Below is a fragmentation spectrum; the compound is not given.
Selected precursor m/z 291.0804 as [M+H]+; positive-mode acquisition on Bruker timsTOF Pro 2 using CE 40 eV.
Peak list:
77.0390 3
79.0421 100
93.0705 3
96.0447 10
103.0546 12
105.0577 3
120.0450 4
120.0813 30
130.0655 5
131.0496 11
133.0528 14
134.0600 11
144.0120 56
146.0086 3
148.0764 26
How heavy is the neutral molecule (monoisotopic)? 290.0725. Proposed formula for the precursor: C14H15N2O3S+. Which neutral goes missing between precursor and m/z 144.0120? C9H9NO. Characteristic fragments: 77.0390 = phenyl. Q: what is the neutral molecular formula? C14H14N2O3S. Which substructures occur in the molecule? aniline nitrogen; sulfonamide; benzene ring; pyridine. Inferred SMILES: CC1COc2ccccc2N1S(=O)(=O)c1cccnc1.
